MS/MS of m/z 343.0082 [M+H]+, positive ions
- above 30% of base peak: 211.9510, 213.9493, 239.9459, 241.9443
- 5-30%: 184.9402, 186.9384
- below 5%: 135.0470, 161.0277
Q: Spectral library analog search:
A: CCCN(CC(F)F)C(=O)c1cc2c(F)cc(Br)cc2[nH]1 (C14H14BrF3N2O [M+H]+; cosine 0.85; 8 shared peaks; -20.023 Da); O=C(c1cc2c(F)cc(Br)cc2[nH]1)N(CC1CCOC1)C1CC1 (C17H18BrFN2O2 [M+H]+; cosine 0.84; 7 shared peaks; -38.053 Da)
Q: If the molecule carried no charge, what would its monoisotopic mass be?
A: 342.0015
Q: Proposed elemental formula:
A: C13H12BrFN2O3
Q: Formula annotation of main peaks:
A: 239.9459 C9H4BrFNO+; 211.9510 C8H4BrFN+; 161.0277 C9H4FNO+
Q: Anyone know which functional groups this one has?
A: carboxylic acid, amide, benzene ring, indole, aryl fluoride, aryl bromide
Q: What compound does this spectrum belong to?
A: (2S)-2-[(5-bromo-4-fluoro-1H-indol-2-yl)formamido]butanoic acid
Q: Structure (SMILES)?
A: CCC(NC(=O)c1cc2c(F)c(Br)ccc2[nH]1)C(=O)O
Q: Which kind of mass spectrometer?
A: Bruker timsTOF Pro 2
Q: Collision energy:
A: 40 eV
Q: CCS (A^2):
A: 169.3
